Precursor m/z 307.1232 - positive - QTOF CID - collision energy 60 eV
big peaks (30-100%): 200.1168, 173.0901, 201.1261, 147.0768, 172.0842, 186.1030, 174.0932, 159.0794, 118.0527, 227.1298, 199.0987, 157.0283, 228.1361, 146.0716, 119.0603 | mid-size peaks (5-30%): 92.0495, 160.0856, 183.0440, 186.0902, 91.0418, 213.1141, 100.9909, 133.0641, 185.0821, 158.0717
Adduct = [M+H]+
Formula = C14H18N4O2S
Fragments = 227.1298 C13H15N4+, 200.1168 C12H14N3+, 199.0987 C11H11N4+, 186.1030 C11H12N3+, 118.0527 C7H6N2+
Name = N-(3-{5H,6H,7H,8H,9H-[1,2,4]triazolo[4,3-a]azepin-3-yl}phenyl)methanesulfonamide
Smiles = CS(=O)(=O)Nc1cccc(-c2nnc3n2CCCCC3)c1
